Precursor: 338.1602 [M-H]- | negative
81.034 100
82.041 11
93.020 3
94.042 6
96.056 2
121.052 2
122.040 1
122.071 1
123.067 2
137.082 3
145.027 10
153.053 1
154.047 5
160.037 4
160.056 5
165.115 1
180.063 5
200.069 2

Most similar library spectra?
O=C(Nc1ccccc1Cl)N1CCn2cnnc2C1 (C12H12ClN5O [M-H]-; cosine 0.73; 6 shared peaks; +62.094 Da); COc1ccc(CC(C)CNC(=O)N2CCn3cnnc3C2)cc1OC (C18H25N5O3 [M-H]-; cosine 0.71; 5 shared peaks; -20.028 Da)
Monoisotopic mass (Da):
339.1671
So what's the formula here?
C16H20F3N5
Write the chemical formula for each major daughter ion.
160.056 C10H7FN-; 145.027 C7H4F3-; 94.042 C4H4N3-; 82.041 C3H4N3-; 81.034 C3H3N3-
Which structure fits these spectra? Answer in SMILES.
c1cc(N2CC(C)N(Cc3nc[nH]n3)C(C)C2)ccc1C(F)(F)F
Which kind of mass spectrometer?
Bruker timsTOF Pro 2
Which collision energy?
60 eV
CCS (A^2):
181.8
